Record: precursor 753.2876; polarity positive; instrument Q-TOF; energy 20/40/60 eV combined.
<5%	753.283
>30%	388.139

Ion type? [2M+Na]+
What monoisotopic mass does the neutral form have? 365.1488
So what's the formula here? C19H19N5O3
